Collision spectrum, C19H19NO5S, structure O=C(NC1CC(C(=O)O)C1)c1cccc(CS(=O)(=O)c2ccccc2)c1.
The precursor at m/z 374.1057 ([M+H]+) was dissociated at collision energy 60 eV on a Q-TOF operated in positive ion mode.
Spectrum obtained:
90.047   100 "C7H6+"
118.042   49 "C8H6O+"
89.039   27 "C7H5+"
131.050   5 "C9H7O+"
103.055   4 "C8H7+"
117.058   3 "C8H7N+"
133.029   3
